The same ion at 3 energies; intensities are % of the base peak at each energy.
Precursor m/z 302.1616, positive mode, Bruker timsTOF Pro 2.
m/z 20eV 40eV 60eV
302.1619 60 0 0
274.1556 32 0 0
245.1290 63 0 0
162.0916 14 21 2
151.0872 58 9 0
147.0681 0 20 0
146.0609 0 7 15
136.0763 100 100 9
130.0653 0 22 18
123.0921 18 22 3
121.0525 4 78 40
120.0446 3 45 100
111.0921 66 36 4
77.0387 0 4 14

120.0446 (C7H6NO+) becomes the base peak at high energy, while 136.0763 (C8H10NO+) holds that role at low energy.
1. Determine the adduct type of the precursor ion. [M+H]+
2. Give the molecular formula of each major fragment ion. 162.0916 C10H12NO+, 147.0681 C7H7N4+, 146.0609 C9H8NO+, 136.0763 C8H10NO+, 130.0653 C9H8N+, 121.0525 C5H5N4+, 120.0446 C7H6NO+, 77.0387 C6H5+
3. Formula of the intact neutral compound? C15H19N5O2
4. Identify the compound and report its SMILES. COc1ccccc1N1CCC(n2cc(CCN)nn2)C1=O
